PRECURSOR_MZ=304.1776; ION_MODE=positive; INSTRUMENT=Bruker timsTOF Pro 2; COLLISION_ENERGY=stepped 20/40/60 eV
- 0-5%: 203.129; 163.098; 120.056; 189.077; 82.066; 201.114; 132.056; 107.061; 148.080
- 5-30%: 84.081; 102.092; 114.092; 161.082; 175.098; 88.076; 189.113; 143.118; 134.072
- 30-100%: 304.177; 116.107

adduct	[M+H]+
precursor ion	C15H22N5O2+
fragments	116.107 C6H14NO+, 102.092 C5H12NO+, 84.081 C5H10N+
formula	C15H21N5O2
smiles	COCCN1CCCN(c2nccn3nc(C)cc23)CC1=O
name	1-(2-methoxyethyl)-4-{2-methylpyrazolo[1,5-a]pyrazin-4-yl}-1,4-diazepan-2-one
